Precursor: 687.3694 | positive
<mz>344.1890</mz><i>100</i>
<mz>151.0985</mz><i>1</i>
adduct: [2M+H]+
formula: C18H22FN5O
smiles: C1(C(=O)NC2(Cc3ccc(F)cc3)CC2)Cn2c(C)nnc2CN1C
instrument: Bruker timsTOF Pro 2
collision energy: 40 eV
ccs: 257.3
